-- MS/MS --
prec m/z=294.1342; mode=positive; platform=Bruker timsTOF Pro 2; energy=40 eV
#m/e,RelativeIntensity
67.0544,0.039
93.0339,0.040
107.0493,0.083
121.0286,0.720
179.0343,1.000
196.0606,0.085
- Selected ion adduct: [M+H]+
- Which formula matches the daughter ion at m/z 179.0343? C9H7O4+
- Which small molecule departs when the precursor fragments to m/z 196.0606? C6H10O
- Which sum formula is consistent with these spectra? C15H19NO5
- Count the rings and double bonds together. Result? 7
- Functional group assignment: carboxylic acid, amide, methoxy, benzene ring
- Putative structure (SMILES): COC1CCCC1NC(=O)c1ccc(OCC(=O)O)cc1
